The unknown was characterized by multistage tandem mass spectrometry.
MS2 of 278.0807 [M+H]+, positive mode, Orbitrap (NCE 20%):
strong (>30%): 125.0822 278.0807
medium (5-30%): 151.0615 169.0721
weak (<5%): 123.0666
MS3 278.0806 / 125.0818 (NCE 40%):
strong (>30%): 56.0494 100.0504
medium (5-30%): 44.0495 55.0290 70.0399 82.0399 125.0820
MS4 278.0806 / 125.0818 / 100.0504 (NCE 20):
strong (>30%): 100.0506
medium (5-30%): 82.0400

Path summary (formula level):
C12H13ClN5O+, minus C7H4ClNO gives C5H9N4+
FORMULA: C12H12ClN5O
SMILES: O=C(Nc1ccccc1Cl)N1CCn2cnnc2C1
